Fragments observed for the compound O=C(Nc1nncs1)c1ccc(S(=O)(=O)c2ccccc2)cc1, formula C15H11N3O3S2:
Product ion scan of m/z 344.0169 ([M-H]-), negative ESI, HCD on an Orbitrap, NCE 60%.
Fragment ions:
S > 30 %: 144.032, 285.032, 141.000 | M 5–30 %: 41.998 [CNO-], 57.975, 119.024, 217.031 | W ≤ 5 %: 147.019, 108.021, 191.998, 242.026 [C13H8NO2S-], 160.027, 135.008, 117.021 [C7H3NO-]
